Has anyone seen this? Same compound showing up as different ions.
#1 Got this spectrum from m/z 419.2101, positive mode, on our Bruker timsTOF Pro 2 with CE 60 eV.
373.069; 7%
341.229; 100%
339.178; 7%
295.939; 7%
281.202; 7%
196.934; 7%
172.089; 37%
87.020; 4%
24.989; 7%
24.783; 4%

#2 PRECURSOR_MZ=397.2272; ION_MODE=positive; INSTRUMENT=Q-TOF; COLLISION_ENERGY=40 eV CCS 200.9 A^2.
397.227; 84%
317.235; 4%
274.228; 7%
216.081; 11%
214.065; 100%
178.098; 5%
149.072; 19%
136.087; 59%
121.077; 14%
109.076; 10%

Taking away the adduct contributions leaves 396.2209 from 419.2101 as [M+Na]+; 396.2199 from 397.2272 as [M+H]+.
Q: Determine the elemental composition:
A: C19H32N4O3S
Q: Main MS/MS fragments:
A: from the [M+Na]+ precursor, 341.229 C18H30N4NaO+
Q: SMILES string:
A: c12cnn(C)c1CCN(S(C)(=O)=O)C2C(=O)NCC(C)(C)C1CCCCC1
